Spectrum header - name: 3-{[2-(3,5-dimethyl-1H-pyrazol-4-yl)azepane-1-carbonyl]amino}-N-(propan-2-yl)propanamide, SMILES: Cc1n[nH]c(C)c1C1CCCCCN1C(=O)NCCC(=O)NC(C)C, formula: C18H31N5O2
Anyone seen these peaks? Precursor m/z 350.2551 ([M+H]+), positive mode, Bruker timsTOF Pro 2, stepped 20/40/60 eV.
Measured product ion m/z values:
98.097   100 "C6H12N+"
109.077   6 "C6H9N2+"
114.092   3 "C6H12NO+"
115.051   6 "C4H7N2O2+"
131.119   9 "C6H15N2O+"
157.098   28 "C7H13N2O2+"
194.166   4 "C11H20N3+"
220.145   6 "C12H18N3O+"
254.187   5 "C13H24N3O2+"
350.256   3 "C18H32N5O2+"
Ion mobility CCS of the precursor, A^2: 189.6
